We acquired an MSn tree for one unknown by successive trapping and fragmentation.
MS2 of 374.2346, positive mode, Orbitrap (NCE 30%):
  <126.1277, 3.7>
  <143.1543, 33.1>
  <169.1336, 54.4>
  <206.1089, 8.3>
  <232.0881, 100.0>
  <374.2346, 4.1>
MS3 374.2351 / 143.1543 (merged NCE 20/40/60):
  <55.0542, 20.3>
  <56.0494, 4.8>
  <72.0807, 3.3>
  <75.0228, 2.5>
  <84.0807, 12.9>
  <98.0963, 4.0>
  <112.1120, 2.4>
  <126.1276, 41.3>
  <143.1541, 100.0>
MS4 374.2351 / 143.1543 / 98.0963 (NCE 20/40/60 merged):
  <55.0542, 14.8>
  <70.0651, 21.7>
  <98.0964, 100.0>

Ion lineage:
C20H29FN5O+, minus C12H10FN3O gives C8H19N2+, minus C2H7N gives C6H12N+
Ionization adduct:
[M+H]+
Molecular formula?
C20H28FN5O
Elucidated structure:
O=C(NCc1ccc(-n2ccnc2C)c(F)c1)NCC1CCN(CCC)C1
